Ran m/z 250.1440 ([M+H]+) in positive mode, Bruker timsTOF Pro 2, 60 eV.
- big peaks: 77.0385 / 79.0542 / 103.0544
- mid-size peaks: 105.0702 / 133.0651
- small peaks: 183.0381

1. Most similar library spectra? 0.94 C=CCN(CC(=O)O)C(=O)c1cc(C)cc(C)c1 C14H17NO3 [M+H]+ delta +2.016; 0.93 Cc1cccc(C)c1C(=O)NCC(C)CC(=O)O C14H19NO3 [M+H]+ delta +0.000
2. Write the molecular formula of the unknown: C14H19NO3
3. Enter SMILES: N(C)(C(=O)c1ccc(CC)cc1)C(CC)C(=O)O
4. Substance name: 2-[1-(4-ethylphenyl)-N-methylformamido]butanoic acid
